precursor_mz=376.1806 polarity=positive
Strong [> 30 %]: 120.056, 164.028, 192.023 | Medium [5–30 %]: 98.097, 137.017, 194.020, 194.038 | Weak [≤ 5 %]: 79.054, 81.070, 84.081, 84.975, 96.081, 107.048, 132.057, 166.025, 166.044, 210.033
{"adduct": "[M+H]+", "neutral_mass": "375.1729", "candidate_formulas": "C10H27ClFN9OS (+0.4 ppm), C18H25N5O2S (+1.1 ppm), C16H27FN3O4P (+2.7 ppm); 72 CHNOPSFCl formulas within 10 ppm", "formula": "C18H25N5O2S", "precursor_ion": "C18H26N5O2S+", "groups": "amide, piperidine, pyrazole, thiazole", "smiles": "CC(C)C(=O)NCC1CCCN(C(=O)c2csc(-c3cnn(C)c3)n2)C1", "instrument": "Bruker timsTOF Pro 2", "collision_energy": "60 eV", "ccs": "187.4"}
